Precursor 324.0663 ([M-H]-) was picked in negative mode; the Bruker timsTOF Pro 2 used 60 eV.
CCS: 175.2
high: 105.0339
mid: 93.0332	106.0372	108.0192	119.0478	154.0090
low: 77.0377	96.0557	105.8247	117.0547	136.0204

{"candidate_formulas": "C13H12F5NO3 (-0.5 ppm), C8H14Cl2FN9 (+0.8 ppm), C13H15N3O5S (+1.0 ppm), C8H16ClN7O3S (+3.7 ppm); 75 CHNOPSFCl formulas within 10 ppm", "formula": "C13H15N3O5S", "fragments": "105.0339 C7H5O-; 77.0377 C6H5-", "groups": "carboxylic acid, methoxy, sulfonamide, benzene ring, pyrazole", "smiles": "COc1ccc(CC(=O)O)cc1S(=O)(=O)Nc1cnn(C)c1"}
